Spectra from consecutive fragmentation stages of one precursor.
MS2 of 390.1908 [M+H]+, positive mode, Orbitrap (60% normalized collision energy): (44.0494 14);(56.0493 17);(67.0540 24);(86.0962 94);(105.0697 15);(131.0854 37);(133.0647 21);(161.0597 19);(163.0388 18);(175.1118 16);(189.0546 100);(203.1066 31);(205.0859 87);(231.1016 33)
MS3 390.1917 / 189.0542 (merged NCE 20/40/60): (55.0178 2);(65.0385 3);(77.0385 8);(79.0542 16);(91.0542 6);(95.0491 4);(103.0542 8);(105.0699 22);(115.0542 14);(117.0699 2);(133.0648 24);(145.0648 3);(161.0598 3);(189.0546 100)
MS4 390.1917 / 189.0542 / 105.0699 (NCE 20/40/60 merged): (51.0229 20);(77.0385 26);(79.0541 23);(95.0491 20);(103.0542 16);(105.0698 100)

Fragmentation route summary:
C21H28NO6+, minus C10H19NO3 gives C11H9O3+
Q: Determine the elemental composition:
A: C21H27NO6
Q: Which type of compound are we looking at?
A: Organic acids and derivatives / Carboxylic acids and derivatives
Q: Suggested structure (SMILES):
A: CCCc1cc(=O)oc2cc(OC(C)C(=O)NC(CC(C)C)C(=O)O)ccc12
